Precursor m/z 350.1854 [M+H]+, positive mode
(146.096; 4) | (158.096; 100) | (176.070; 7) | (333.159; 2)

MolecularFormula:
C21H23N3O2
What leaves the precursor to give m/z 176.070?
C11H14N2
What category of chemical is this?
Organoheterocyclic compounds > Indoles and derivatives > Tryptamines and derivatives
What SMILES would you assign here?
Cc1[nH]c2ccccc2c1CCNCc1ccc(C=CC(=O)NO)cc1
What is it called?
Panobinostat
Which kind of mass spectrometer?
Orbitrap ID-X
CE:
20% (normalized)
